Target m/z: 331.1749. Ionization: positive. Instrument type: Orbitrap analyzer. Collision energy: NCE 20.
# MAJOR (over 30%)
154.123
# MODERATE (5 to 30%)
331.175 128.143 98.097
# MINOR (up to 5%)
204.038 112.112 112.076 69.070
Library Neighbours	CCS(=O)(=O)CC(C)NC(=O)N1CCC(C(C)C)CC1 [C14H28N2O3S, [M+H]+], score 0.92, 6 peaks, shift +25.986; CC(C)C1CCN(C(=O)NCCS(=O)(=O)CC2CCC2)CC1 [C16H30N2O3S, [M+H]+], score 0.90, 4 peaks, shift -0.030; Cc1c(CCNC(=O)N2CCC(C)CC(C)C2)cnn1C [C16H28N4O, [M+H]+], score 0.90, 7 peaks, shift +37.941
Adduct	[M+H]+
Candidate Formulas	C11H23N8O2P (-1.6 ppm), C15H21F3N4O (+2.7 ppm), C15H29F3S2 (+4.1 ppm), C13H26N6S2 (+4.8 ppm); 24 CHNOPSFCl formulas within 5 ppm
Formula	C15H21F3N4O
Fragments	154.123 C9H16NO+, 128.143 C8H18N+, 98.097 C6H12N+
Smiles	CC1CCN(C(=O)NCc2nccc(C(F)(F)F)n2)CC1(C)C
